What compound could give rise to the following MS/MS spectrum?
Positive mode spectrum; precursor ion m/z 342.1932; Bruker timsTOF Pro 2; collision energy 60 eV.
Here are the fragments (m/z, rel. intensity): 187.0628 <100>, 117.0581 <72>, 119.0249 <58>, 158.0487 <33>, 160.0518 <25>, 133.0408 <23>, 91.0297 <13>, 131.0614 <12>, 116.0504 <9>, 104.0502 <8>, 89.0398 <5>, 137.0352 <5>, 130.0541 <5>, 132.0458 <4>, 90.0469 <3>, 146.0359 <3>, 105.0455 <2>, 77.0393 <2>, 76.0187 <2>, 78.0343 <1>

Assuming [M+H]+, what neutral mass results? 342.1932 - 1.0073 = 341.1859 Da.
32 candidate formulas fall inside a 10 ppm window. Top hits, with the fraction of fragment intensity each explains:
C15H24FN5O3 -1.2 ppm, 63%
C18H23N5O2 +2.2 ppm, 97%
C16H28N3O3P -2.7 ppm, 67%
Scoring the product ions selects C18H23N5O2 (mass error +2.2 ppm, RDBE 10).
Going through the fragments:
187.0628 C9H7N4O+, loss of C9H17NO
160.0518 C8H6N3O+, loss of C10H18N2O
133.0408 C7H5N2O+, loss of C11H19N3O
131.0614 C8H7N2+, loss of C10H17N3O2
119.0249 C6H3N2O+, loss of C12H21N3O
117.0581 C8H7N+, loss of C10H17N4O2
116.0504 C8H6N+, loss of C10H18N4O2
104.0502 C7H6N+, loss of C11H18N4O2
91.0297 C5H3N2+, loss of C13H21N3O2
Fragment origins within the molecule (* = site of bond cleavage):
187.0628 *C(=O)Nc1ccc(-n2cccn2)nc1
119.0249 *C(=O)Nc1ccc(*)nc1
91.0297 *Nc1ccc(*)nc1
The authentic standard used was N-[6-(1H-pyrazol-1-yl)pyridin-3-yl]-9-oxa-2-azaspiro[5.5]undecane-2-carboxamide, C18H23N5O2, SMILES O=C(Nc1ccc(-n2cccn2)nc1)N1CCCC2(CCOCC2)C1.
